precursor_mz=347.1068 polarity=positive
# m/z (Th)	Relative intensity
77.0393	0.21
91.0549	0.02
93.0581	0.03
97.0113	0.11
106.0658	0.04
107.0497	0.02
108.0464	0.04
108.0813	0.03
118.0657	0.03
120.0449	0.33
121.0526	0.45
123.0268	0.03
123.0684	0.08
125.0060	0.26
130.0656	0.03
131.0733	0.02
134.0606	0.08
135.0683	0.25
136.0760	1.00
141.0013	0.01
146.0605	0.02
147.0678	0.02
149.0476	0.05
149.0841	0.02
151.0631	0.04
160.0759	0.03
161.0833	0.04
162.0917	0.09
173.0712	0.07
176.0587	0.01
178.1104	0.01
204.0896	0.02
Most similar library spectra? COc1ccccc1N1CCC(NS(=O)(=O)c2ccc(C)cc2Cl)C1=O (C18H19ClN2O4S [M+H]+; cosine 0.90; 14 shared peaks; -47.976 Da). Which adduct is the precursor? [M+H]+. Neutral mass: 346.0987. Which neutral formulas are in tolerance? C10H15F5N6S (-1.1 ppm), C17H18N2O4S (+2.3 ppm), C22H15FO3 (-2.9 ppm), C12H19ClN6O2S (+4.8 ppm), C13H11F5N6 (+8.6 ppm); 93 CHNOPSFCl formulas within 10 ppm. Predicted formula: C17H18N2O4S. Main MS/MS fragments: 136.0760 C8H10NO+; 135.0683 C8H9NO+; 125.0060 C6H5OS+; 121.0526 C7H7NO+; 120.0449 C7H6NO+. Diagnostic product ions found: 77.0393 = phenyl. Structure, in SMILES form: COc1ccccc1N1CCC(NS(=O)(=O)c2ccccc2)C1=O. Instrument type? Bruker timsTOF Pro 2. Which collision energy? 40 eV. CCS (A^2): 178.7.
